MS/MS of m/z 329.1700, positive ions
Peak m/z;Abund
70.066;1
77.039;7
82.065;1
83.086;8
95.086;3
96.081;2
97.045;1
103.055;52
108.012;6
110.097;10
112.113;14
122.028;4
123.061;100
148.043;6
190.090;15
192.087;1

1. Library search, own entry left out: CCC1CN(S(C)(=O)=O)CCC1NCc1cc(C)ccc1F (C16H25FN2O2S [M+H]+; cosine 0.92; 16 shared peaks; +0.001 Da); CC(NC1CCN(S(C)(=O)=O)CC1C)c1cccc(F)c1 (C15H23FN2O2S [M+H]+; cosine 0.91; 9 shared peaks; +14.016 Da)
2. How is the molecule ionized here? [M+H]+
3. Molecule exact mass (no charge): 328.1621
4. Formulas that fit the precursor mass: C16H25FN2O2S (+2.0 ppm), C15H27ClF2O3 (+3.2 ppm), C13H24ClF3N4 (-4.4 ppm), C11H20N8O4 (+6.0 ppm), C16H22F2N2O3 (+8.8 ppm); 41 CHNOPSFCl formulas within 10 ppm
5. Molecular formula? C16H25FN2O2S
6. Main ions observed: 190.090 C8H16NO2S+, 123.061 C8H8F+, 112.113 C7H14N+
7. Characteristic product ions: 77.039 = phenyl
8. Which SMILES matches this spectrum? CCC1CN(S(C)(=O)=O)CCC1NC(C)c1cccc(F)c1
9. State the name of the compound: 3-ethyl-N-[1-(3-fluorophenyl)ethyl]-1-methanesulfonylpiperidin-4-amine
10. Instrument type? Bruker timsTOF Pro 2
11. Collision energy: 40 eV
12. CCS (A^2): 171.0
